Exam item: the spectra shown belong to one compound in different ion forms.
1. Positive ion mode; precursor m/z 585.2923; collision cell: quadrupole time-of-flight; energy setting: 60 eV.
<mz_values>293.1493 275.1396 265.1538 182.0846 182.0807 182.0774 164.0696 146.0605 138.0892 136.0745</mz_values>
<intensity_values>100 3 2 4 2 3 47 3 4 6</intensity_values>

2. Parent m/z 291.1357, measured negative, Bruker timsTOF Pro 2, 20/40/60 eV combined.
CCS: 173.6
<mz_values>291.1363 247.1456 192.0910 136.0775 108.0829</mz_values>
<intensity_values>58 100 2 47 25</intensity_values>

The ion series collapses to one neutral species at 292.1425 from 585.2923 as [2M+H]+, 292.1430 from 291.1357 as [M-H]-.
{"formula": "C15H20N2O4", "fragments": "from the [M-H]- precursor, 247.1456 C14H19N2O2-, 136.0775 C8H10NO-, 108.0829 C7H10N-", "smiles": "C1C(C(=O)O)C(C)CN1C(=O)c1cc(O)nc(C(C)C)c1"}
